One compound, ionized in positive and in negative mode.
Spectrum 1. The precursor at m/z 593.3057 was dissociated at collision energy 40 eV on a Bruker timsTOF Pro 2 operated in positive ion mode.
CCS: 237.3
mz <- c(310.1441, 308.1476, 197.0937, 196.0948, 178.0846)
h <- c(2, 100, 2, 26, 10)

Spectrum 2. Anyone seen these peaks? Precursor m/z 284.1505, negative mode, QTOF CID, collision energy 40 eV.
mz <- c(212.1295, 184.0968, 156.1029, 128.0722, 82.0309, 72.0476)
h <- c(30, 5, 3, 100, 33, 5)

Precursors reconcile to 285.1582 from 593.3057 as [2M+Na]+, 285.1578 from 284.1505 as [M-H]-.
1. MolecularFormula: C14H23NO5
2. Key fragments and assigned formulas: from the [M-H]- precursor, 212.1295 C11H18NO3-; 184.0968 C9H14NO3-; 128.0722 C6H10NO2-; 82.0309 C4H4NO-
3. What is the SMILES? CCOC1CC1C(=O)N(CCC(=O)O)CC1CCCO1
4. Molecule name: 3-[1-(2-ethoxycyclopropyl)-N-[(oxolan-2-yl)methyl]formamido]propanoic acid
